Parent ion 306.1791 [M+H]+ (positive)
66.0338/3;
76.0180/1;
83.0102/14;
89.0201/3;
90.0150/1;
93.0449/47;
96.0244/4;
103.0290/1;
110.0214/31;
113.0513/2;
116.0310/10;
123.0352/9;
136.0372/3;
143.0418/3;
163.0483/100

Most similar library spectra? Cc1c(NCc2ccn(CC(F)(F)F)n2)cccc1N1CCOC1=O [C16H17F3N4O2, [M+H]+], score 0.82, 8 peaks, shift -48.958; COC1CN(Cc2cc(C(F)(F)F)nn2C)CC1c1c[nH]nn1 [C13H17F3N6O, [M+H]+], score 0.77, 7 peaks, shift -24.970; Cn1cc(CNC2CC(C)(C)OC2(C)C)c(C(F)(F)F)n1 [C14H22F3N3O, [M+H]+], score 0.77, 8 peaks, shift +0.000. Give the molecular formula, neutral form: C14H22F3N3O. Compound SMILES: CC1(C)CC(NCc2cnn(CC(F)(F)F)c2)C(C)(C)O1. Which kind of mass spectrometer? Bruker timsTOF Pro 2. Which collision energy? 60 eV. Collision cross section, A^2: 170.1.
